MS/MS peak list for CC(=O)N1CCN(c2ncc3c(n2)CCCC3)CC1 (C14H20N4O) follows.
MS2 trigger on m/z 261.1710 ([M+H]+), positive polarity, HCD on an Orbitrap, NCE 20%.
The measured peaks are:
peaks <- data.frame(moz = c(176.118, 219.161, 261.171),
  RelativeIntensity = c(0.06, 0.25, 1.00),
  annotation = c("C10H14N3+", "C12H19N4+", "C14H21N4O+"))
